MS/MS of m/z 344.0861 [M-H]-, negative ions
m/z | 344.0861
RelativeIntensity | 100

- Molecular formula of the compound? C20H15N3OS
- MS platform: Orbitrap ID-X
- CE: NCE 20%
